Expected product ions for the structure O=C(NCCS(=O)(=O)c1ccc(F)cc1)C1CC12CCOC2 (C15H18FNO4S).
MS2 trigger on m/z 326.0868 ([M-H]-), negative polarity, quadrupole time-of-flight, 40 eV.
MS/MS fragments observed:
#m/z	INTENSITY
63.9626	3
78.9849	6
78.9892	3
95.0312	100
111.0273	2
158.9922	76
173.0084	30
